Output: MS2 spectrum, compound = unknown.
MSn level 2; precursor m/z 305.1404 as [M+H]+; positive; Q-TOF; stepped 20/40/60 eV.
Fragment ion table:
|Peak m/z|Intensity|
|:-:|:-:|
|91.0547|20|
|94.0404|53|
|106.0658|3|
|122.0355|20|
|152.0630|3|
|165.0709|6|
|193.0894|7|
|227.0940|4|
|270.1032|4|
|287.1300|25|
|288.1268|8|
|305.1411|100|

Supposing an [M+H]+ ion, M works out to 305.1404 - 1.0073 = 304.1331 Da.
The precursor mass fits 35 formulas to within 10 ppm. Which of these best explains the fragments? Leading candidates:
C15H17FN4O2 -1.4 ppm, 92%
C18H16N4O +2.3 ppm, 92%
C8H14F2N10O +3.7 ppm, 92%
C10H20N6O3S +4.5 ppm, 95%
C15H20N4OS -8.7 ppm, 76%
Equal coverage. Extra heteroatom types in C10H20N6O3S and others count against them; C18H16N4O stands (+2.3 ppm, RDBE 13).
Top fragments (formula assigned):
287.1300 C18H15N4+, loss of water (H2O)
270.1032 C18H12N3+, loss of H5NO
227.0940 C12H11N4O+, loss of benzene (C6H6)
193.0894 C14H11N+, loss of C4H6N3O
165.0709 C13H9+, loss of C5H8N4O
122.0355 C5H4N3O+, loss of C13H13N
106.0658 C7H8N+, loss of C11H9N3O
94.0404 C4H4N3+, loss of C14H13NO
91.0547 C7H7+, loss of C11H10N4O; benzyl/tropylium
These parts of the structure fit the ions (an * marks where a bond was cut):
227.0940 *Cc1ccccc1NC(=O)c1nccnc1N
165.0709 *c1ccccc1Cc1ccccc1
122.0355 *C(=O)c1nccnc1N
106.0658 *Cc1ccccc1N*
Matched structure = 3-amino-N-(2-benzylphenyl)pyrazine-2-carboxamide, C18H16N4O, Nc1nccnc1C(=O)Nc1ccccc1Cc1ccccc1
